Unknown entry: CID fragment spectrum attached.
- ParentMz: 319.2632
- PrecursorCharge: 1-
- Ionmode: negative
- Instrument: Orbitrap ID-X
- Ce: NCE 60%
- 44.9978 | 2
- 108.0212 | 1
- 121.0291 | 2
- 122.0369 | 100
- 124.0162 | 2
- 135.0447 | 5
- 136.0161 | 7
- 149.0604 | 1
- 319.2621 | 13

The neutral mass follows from [M-H]- as 319.2632 + 1.0073 = 320.2705 Da.
Only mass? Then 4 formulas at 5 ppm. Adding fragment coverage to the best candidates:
C16H37ClN4 -0.6 ppm, 0%
C14H33FN6O +1.5 ppm, 0%
C21H36O2 -3.3 ppm, 93%
C19H35F3 +4.3 ppm, 0%
Discriminating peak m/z 122.0369: C21H36O2 explains as C7H6O2-; C19H35F3 has no candidate.
Result: C21H36O2 explains the most MS/MS signal at -3.3 ppm, RDBE 4.
Explaining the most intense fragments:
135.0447 C8H7O2-, loss of C13H28
122.0369 C7H6O2-, loss of C14H29
Rough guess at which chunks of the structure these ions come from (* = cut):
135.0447 *CCc1cccc(O)c1O
122.0369 *Cc1cccc(O)c1O
How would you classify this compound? Benzenoids > Phenols > Benzenediols
Genus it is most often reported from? Gluta
Identified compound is 3-Pentadecylcatechol; C21H36O2; CCCCCCCCCCCCCCCc1cccc(O)c1O
